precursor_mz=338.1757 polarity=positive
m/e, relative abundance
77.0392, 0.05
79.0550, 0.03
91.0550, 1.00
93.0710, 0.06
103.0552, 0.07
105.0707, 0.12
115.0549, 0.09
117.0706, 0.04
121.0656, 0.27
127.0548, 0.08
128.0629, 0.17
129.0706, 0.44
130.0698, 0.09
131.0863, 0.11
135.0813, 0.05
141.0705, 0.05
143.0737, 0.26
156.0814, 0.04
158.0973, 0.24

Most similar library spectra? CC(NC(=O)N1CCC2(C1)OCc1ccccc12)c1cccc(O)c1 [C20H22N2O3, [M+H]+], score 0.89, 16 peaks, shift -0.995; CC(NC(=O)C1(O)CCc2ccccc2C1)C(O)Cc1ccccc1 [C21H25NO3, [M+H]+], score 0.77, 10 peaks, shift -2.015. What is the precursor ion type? [M+H]+. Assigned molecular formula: C21H23NO3. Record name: 3-(2-methoxyphenyl)-1-{3H-spiro[2-benzofuran-1,3'-pyrrolidin]-1'-yl}propan-1-one. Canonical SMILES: COc1ccccc1CCC(=O)N1CCC2(C1)OCc1ccccc12. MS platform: Bruker timsTOF Pro 2. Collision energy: 60 eV. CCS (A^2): 184.3.
